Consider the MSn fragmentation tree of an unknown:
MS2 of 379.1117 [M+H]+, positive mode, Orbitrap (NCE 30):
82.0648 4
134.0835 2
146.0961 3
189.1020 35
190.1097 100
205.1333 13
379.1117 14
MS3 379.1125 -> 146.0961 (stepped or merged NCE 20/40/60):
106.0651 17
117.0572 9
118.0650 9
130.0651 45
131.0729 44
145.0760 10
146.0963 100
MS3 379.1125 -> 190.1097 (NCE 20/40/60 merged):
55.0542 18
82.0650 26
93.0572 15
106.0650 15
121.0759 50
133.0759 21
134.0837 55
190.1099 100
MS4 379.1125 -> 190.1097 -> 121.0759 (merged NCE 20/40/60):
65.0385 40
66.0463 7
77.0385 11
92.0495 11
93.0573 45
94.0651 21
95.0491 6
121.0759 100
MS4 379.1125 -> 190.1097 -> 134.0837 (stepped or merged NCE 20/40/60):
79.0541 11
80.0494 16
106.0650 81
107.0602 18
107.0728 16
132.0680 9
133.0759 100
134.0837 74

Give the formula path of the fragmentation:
C18H20FN2O4S+ -(C8H8FNO4S)-> C10H12N+
C18H20FN2O4S+ -(C7H6FO3S)-> C11H14N2O+ -(C4H5O)-> C7H9N2+
C18H20FN2O4S+ -(C7H6FO3S)-> C11H14N2O+ -(C3H4O)-> C8H10N2+
1. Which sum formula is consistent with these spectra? C18H19FN2O4S
2. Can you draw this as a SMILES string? COc1ccc(F)cc1S(=O)(=O)Nc1ccc(N2CCCCC2=O)cc1
